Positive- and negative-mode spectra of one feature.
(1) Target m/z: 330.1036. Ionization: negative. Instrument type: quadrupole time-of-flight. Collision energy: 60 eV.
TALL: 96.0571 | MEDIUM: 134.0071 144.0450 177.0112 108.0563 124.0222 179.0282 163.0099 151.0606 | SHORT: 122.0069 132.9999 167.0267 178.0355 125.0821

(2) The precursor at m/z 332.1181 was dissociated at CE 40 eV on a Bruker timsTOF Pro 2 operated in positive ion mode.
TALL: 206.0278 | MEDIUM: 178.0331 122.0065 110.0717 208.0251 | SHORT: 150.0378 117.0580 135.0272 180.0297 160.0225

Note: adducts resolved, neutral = 331.1109 from 330.1036 as [M-H]-, 331.1108 from 332.1181 as [M+H]+.
{"formula": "C15H17N5O2S", "fragments": "from the [M-H]- precursor, 177.0112 C8H5N2OS-; 144.0450 C9H6NO-; 134.0071 C7H4NS-; 108.0563 C5H6N3-; 96.0571 C4H6N3-", "smiles": "Cc1nc(CCNC(=O)c2ccc3c(c2)NC(=O)C(C)S3)n[nH]1"}
